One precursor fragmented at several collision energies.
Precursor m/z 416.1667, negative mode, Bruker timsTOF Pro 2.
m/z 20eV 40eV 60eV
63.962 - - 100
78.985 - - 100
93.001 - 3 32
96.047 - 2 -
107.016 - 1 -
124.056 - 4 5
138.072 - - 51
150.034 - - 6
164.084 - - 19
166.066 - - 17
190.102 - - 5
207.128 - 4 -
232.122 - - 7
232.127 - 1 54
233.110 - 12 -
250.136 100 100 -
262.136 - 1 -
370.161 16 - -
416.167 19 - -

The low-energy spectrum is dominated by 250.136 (C13H17FN3O-), the high-energy spectrum by 78.985 (CH3O2S-).
Question: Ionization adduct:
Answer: [M+HCOO]-
Question: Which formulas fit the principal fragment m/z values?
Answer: 370.161 C17H25FN3O3S-, 250.136 C13H17FN3O-, 233.110 C13H14FN2O-, 232.127 C13H15FN3-, 138.072 C8H9FN-, 93.001 C2H5O2S-, 78.985 CH3O2S-, 63.962 O2S-
Question: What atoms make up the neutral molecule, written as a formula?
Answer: C17H26FN3O3S
Question: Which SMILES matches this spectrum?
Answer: CCS(=O)(=O)CCNC(=O)NC1CCCN(c2ccc(F)cc2C)C1
